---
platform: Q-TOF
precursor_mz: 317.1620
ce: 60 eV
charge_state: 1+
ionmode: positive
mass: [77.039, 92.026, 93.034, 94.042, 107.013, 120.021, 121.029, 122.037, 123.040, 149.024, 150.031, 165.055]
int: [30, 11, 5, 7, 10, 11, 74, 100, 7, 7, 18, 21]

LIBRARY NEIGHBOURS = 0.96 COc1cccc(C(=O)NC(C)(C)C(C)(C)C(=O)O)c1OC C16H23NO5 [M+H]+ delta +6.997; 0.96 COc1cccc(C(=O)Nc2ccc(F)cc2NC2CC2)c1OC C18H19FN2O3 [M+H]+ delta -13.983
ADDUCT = [M+H]+
FORMULA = C16H20N4O3
PRECURSOR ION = C16H21N4O3+
SMILES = COc1cccc(C(=O)N2CCCCC2c2nc[nH]n2)c1OC
